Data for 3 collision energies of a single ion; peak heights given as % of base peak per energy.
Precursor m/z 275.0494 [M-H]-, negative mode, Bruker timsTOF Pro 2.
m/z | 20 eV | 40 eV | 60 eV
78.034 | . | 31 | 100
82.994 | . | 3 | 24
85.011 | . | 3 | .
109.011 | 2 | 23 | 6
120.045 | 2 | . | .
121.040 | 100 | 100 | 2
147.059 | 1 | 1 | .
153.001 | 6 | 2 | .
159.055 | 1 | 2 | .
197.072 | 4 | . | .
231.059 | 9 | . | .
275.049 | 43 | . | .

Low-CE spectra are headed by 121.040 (C6H5N2O-); high-CE spectra are headed by 78.034 (C5H4N-).
FRAGMENTS: 121.040 C6H5N2O-; 109.011 C6H5S-; 78.034 C5H4N-
FORMULA: C13H12N2O3S
SMILES: O=C(O)CC(NC(=O)c1cccnc1)c1cccs1
NAME: 3-[(pyridin-3-yl)formamido]-3-(thiophen-2-yl)propanoic acid
